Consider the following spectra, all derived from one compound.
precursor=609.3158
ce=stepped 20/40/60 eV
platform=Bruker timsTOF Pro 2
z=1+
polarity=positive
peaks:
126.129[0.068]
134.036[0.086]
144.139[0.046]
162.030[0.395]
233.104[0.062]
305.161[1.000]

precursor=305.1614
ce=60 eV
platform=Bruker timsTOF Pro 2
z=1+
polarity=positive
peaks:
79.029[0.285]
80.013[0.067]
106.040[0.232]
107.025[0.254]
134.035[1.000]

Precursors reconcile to 304.1543 from 609.3158 as [2M+H]+; 304.1541 from 305.1614 as [M+H]+.
{"formula": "C15H20N4O3", "fragments": "from the [2M+H]+ precursor, 305.161 C15H21N4O3+; 233.104 C11H13N4O2+; 162.030 C7H4N3O2+; 134.036 C6H4N3O+; 126.129 C8H16N+", "smiles": "CCC1CN(C(=O)c2ccc3[nH]c(=O)[nH]c3n2)CC(CC)O1", "name": "5-(2,6-diethylmorpholine-4-carbonyl)-1H,2H,3H-imidazo[4,5-b]pyridin-2-one"}
